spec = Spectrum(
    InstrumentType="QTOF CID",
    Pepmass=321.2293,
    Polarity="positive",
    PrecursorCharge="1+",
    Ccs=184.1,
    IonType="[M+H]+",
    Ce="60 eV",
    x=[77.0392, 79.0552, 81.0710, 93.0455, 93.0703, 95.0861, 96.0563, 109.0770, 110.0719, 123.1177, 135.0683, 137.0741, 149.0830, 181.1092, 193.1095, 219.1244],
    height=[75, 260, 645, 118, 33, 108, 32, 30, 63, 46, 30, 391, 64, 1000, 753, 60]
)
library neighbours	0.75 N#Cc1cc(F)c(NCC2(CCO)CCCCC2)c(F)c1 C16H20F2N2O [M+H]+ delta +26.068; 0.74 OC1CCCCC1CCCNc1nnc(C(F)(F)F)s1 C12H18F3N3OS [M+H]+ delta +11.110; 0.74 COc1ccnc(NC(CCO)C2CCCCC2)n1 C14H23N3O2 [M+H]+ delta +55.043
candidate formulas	C10H28N10S (+0.3 ppm), C17H28N4O2 (+2.5 ppm), C16H33ClN2O2 (-3.2 ppm), C12H29ClN8 (+5.2 ppm), C16H32O6 (+6.7 ppm); 11 CHNOPSFCl formulas within 10 ppm
formula	C17H28N4O2
groups	alcohol; morpholine; pyrimidine
name	3,3-dimethyl-1-({[6-(morpholin-4-yl)pyrimidin-4-yl]amino}methyl)cyclohexan-1-ol
smiles	CC1(C)CCCC(O)(CNc2cc(N3CCOCC3)ncn2)C1
